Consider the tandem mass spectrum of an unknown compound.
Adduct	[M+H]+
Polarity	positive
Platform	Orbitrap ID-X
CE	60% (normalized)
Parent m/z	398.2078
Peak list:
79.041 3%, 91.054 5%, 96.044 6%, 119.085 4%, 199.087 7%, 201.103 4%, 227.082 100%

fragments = 227.082 C13H11N2O2+, 199.087 C12H11N2O+, 96.044 C5H6NO+
formula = C22H27N3O4
smiles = Cc1cc(Oc2ccncc2)ccc1NC(=O)NCC12CCC(CO)(CC1)OC2
